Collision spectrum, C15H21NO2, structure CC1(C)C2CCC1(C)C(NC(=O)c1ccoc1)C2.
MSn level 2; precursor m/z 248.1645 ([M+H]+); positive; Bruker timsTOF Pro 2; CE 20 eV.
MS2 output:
- MAJOR: 81.0702 [C6H9+], 112.0402 [C5H6NO2+], 137.1335 [C10H17+], 248.1652 [C15H22NO2+]
- MODERATE: 95.0862 [C7H11+]
- MINOR: 79.0547 [C6H7+], 95.0138 [C5H3O2+]
Ion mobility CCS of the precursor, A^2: 158.8
